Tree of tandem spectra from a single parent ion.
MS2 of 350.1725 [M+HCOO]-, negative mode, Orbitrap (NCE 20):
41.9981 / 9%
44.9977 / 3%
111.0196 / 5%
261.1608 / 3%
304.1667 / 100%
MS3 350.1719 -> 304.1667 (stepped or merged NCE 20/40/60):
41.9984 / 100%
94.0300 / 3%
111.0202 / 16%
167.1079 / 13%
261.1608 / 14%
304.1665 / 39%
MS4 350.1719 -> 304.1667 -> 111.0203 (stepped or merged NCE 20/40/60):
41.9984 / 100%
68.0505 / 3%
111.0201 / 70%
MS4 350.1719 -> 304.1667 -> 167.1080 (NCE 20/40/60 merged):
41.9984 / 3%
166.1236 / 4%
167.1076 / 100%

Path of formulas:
C17H24N3O5- -(CH2O2)-> C16H22N3O3- -(C12H19NO)-> C4H3N2O2-
FORMULA: C16H23N3O3
SMILES: O=C(NCCn1ccc(=O)[nH]c1=O)C1CC1C1CCCCC1
